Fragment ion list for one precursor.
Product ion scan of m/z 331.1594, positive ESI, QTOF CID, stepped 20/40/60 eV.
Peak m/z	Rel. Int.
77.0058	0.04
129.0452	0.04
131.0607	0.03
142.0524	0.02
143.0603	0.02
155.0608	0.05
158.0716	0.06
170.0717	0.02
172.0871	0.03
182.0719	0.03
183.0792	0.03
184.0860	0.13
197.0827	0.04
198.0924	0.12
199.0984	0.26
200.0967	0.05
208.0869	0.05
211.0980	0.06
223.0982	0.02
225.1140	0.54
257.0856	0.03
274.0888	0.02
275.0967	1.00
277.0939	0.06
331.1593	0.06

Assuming [M+H]+, what neutral mass results? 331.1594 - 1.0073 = 330.1521 Da.
Elemental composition C17H22N4OS (+2.1 ppm, RDBE 9), picked from 45 formulas within 10 ppm.
Annotated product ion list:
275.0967 C13H15N4OS+, loss of butene (C4H8)
225.1140 C13H13N4+, loss of C4H10OS
211.0980 C12H11N4+, loss of C5H12OS
208.0869 C13H10N3+, loss of C4H13NOS
199.0984 C11H11N4+, loss of C6H12OS
197.0827 C11H9N4+, loss of C6H14OS
184.0860 C11H10N3+, loss of C6H13NOS
182.0719 C11H8N3+, loss of C6H15NOS
77.0058 C2H5OS+, loss of C15H18N4
Compound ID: 2-methyl-N-[2-(2-methylpropane-2-sulfinyl)ethyl]pyrazolo[1,5-a]quinazolin-5-amine; molecular formula C17H22N4OS; SMILES c1(C)cc2nc(NCCS(=O)C(C)(C)C)c3ccccc3n2n1
